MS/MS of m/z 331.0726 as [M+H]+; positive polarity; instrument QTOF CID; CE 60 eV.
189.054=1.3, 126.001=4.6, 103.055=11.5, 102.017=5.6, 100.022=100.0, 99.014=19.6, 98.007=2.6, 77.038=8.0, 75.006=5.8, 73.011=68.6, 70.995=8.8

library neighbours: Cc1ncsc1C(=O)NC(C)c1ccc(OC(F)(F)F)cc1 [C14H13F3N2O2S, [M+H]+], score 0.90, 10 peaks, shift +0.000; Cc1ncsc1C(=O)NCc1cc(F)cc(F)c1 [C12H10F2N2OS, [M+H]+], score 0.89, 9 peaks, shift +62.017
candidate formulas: C14H13F3N2O2S (+1.0 ppm), C14H19ClN2OS2 (+7.8 ppm), C13H21Cl2FO2S (+9.1 ppm); 99 CHNOPSFCl formulas within 10 ppm
formula: C14H13F3N2O2S
smiles: Cc1ncsc1C(=O)NCCc1ccc(OC(F)(F)F)cc1
